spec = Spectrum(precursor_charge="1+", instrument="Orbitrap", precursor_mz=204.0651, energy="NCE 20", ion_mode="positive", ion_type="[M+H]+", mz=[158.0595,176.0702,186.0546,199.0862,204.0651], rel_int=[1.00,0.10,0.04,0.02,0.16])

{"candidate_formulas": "C11H9NO3 (-2.1 ppm), C5H10N5O2P (+3.0 ppm), C6H9F4NO2 (+4.3 ppm); 5 CHNOPSFCl formulas within 5 ppm", "formula": "C11H9NO3", "fragments": "186.0546 C11H8NO2+; 176.0702 C10H10NO2+; 158.0595 C10H8NO+", "rdbe": "8", "groups": "carboxylic acid; benzene ring; pyridine", "smiles": "O=C(O)Cc1cc2ccccc2c(=O)[nH]1"}
